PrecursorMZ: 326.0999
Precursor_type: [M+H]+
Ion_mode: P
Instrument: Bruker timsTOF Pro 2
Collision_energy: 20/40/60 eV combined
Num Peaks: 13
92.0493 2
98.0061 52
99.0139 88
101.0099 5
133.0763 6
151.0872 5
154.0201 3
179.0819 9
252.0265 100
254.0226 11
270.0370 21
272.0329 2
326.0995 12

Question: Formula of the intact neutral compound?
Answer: C14H19N3O2S2
Question: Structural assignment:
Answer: c1cnc(CN(C)c2ccc(S(=O)(=O)C(C)(C)C)nc2)s1
Question: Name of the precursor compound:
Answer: N-methyl-6-(2-methylpropane-2-sulfonyl)-N-[(1,3-thiazol-2-yl)methyl]pyridin-3-amine
